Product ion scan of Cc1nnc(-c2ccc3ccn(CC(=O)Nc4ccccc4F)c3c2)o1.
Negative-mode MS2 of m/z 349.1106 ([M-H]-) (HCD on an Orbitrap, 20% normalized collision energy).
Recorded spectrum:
HIGH (> 30 %): [329.103 [C19H13N4O2-] 349.109 [C19H14FN4O2-]]
MID (5–30 %): [118.029 [C7H4NO-]]
LOW (≤ 5 %): [212.082 [C12H10N3O-] 238.061 [C13H8N3O2-]]
